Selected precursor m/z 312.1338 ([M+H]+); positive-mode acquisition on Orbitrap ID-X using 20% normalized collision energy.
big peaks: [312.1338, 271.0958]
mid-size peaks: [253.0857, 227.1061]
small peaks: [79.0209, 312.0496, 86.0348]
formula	C12H18ClN7O
class	Pyrazines
name	n,n-hexamethyleneamiloride
smiles	c1(N2CCCCCC2)nc(N)c(C(=O)N=C(N)N)nc1Cl
